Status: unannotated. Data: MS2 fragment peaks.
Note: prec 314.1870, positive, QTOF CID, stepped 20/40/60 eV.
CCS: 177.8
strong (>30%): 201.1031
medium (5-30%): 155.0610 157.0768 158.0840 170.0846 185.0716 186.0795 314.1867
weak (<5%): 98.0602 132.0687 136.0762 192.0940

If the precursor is [M+H]+, then M = 314.1870 - 1.0073 = 313.1797 Da.
Note: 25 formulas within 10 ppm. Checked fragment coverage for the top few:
C9H25FN7O2P +1.9 ppm, 70%
C18H23N3O2 +2.2 ppm, 100%
C11H20FN9O +7.1 ppm, 84%
C18H23N3O2 accounts for the largest share of fragment intensity and is selected (+2.2 ppm, RDBE 9).
Proposed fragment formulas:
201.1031 C12H13N2O+, loss of C6H11NO
186.0795 C11H10N2O+, loss of C7H14NO
170.0846 C11H10N2+, loss of C7H14NO2
158.0840 C10H10N2+, loss of C8H14NO2
157.0768 C10H9N2+, loss of C8H15NO2
Structure: COc1ccc(C(NC(=O)C(C)C2CC2)c2nccn2C)cc1 (C18H23N3O2).
